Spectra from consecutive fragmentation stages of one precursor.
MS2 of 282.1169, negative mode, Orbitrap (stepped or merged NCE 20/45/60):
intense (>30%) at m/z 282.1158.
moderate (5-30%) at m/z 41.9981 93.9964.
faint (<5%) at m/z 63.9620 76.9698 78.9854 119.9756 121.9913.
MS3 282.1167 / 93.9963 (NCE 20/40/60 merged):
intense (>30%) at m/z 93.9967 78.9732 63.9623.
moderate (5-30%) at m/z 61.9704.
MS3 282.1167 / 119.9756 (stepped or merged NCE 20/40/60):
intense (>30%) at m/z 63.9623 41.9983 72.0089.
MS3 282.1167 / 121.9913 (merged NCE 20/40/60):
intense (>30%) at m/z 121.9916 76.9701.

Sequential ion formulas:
C14H20NO3S-, minus C13H16O gives CH4NO2S-
C14H20NO3S-, minus C12H18 gives C2H2NO3S-
C14H20NO3S-, minus C12H16 gives C2H4NO3S-
- Ionization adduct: [M-H]-
- Proposed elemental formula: C14H21NO3S
- Identify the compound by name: reparixin
- SMILES: CC(C)Cc1ccc(C(C)C(=O)NS(C)(=O)=O)cc1
